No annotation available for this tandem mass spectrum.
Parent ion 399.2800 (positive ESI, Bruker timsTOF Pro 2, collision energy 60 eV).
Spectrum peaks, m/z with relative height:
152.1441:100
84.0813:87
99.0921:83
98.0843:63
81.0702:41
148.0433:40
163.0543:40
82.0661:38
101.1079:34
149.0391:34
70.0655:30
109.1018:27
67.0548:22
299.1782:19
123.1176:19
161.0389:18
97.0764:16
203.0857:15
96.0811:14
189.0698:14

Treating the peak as [M+H]+ leaves a neutral of 399.2800 - 1.0073 = 398.2727 Da.
The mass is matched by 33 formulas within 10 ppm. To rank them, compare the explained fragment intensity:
C18H32F2N8 +2.3 ppm, 93%
C20H38N4O2S +3.0 ppm, 93%
C28H34N2 +1.3 ppm, 92%
C20H35F5N2 +1.7 ppm, 92%
C21H39N2O3P +7.3 ppm, 84%
The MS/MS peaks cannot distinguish C20H38N4O2S from C18H32F2N8. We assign C20H38N4O2S (+3.0 ppm error, RDBE 4).
Subformula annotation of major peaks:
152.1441 C10H18N+, loss of C10H21N3O2S
148.0433 C5H10NO2S+, loss of C15H29N3
99.0921 C5H11N2+, loss of C15H28N2O2S
98.0843 C5H10N2+, loss of C15H29N2O2S
84.0813 C5H10N+, loss of C15H29N3O2S; tetrahydropyridinium (piperidine type)
82.0661 C5H8N+, loss of C15H31N3O2S
81.0702 C6H9+, loss of C14H30N4O2S
Substructures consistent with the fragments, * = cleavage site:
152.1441 *N1CCC2(CCCCC2)CC1
148.0433 *C1CCN(S(*)(=O)=O)CC1
99.0921 *N1CCN(C)CC1
98.0843 *N1CCN(C)CC1
All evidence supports C20H38N4O2S with the connectivity CN1CCN(C2CCN(S(=O)(=O)N3CCC4(CCCCC4)CC3)CC2)CC1.
